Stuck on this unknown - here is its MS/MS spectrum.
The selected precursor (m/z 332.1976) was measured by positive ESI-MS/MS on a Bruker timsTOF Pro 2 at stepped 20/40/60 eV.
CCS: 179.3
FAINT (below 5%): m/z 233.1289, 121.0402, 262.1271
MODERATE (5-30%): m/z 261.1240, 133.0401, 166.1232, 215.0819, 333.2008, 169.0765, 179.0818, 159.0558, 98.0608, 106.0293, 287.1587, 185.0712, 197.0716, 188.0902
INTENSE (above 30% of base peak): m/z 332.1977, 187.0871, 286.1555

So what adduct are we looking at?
[M+H]+
Proposed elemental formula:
C18H25N3O3
Count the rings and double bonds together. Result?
8
Structural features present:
ester, amide, pyridine, piperidine, pyrrolidine
Proposed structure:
CCOC(=O)c1cccnc1N1CCC(C(=O)N2CCCC2)CC1
